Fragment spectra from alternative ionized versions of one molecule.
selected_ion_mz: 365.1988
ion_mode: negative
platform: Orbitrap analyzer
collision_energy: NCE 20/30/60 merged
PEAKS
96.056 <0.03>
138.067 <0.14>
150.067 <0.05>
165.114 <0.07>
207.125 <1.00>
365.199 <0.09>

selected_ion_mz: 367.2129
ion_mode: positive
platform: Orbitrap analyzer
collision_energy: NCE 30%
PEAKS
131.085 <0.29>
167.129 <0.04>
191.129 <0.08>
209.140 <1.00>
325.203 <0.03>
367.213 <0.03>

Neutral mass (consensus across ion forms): 366.2061 from 365.1988 as [M-H]-; 366.2056 from 367.2129 as [M+H]+
Write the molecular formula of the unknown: C21H26N4O2
Exercise: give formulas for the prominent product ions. from the [M+H]+ precursor, 325.203 C19H25N4O+; 209.140 C10H17N4O+; 191.129 C10H15N4+; 167.129 C8H15N4+; 131.085 C10H11+
SMILES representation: CC(=O)Nc1cn[nH]c1C1CCCN(C(=O)C2CCCc3ccccc32)C1
